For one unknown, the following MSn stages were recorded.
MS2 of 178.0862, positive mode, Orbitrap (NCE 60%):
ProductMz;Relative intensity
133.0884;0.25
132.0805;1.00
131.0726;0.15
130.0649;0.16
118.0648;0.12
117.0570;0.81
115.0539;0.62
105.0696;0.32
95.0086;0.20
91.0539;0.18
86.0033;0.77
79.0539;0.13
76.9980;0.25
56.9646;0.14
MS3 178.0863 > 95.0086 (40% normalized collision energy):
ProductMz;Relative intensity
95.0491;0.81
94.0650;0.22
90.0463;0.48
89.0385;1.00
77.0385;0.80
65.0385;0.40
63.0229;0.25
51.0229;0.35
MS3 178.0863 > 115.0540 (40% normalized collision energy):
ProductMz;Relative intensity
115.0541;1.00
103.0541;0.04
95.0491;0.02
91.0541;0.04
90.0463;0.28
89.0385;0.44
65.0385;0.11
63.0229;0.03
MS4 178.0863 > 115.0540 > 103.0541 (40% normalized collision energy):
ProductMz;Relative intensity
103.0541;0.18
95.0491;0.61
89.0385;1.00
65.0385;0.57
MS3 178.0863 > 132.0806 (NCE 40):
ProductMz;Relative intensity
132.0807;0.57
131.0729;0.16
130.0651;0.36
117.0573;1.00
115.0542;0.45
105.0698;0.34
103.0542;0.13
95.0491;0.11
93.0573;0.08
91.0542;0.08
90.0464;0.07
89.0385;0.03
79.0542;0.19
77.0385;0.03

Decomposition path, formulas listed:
C10H12NO2+ -(CH5NO2)-> C9H7+ -(C)-> C8H7+
C10H12NO2+ -(CH2O2)-> C9H10N+
Which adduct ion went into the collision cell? [M+H]+. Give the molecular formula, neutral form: C10H11NO2. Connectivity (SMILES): O=C(O)Cc1ccc2c(c1)NCC2.
